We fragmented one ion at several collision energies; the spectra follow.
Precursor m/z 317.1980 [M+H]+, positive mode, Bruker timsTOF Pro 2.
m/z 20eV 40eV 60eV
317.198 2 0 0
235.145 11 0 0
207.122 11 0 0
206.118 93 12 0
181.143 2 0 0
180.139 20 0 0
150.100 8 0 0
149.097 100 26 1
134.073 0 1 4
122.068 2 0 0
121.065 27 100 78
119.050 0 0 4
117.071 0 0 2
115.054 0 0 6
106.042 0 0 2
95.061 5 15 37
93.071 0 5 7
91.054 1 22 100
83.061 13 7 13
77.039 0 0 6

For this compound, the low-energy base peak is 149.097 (C10H13O+) and the high-energy base peak is 91.054 (C7H7+).
Q: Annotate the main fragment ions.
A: 235.145 C13H19N2O2+; 206.118 C12H16NO2+; 180.139 C11H18NO+; 149.097 C10H13O+; 121.065 C8H9O+; 95.061 C5H7N2+; 91.054 C7H7+; 83.061 C4H7N2+
Q: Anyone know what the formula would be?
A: C17H24N4O2
Q: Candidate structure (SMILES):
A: COc1ccccc1CC(C)N(C)C(=O)NCc1cnn(C)c1
